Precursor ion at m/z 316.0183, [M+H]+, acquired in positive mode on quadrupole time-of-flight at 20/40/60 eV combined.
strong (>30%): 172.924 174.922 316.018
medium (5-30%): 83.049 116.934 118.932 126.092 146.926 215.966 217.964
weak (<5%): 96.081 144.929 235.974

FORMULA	C12H14BrNO4
SMILES	O=C(c1cc(Br)co1)N1CCOCC12CCOC2
NAME	6-(4-bromofuran-2-carbonyl)-2,9-dioxa-6-azaspiro[4.5]decane
